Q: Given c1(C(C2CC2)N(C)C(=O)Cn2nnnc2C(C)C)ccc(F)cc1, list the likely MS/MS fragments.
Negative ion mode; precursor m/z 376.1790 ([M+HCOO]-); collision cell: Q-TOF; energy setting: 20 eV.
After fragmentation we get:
strong (>30%): 330.1726 [C17H21FN5O-]
medium (5-30%): 95.0297 [C6H4F-] 176.0881 [C11H11FN-] 178.1033 [C11H13FN-]
weak (<5%): 111.0668 [C4H7N4-] 150.0699 233.1088
Collision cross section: 199.2
